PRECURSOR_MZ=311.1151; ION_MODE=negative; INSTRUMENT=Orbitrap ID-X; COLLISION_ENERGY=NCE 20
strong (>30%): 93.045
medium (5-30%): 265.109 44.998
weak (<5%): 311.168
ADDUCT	[M+HCOO]-
NEUTRAL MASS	266.1168
CANDIDATE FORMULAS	C15H14N4O (+0.5 ppm), C15H22S2 (+2.3 ppm), C7H18N6O3S (+3.0 ppm); 8 CHNOPSFCl formulas within 5 ppm
FORMULA	C15H14N4O
SMILES	n1cccc(NC(=O)Nc2ccc3c(ccn3C)c2)c1
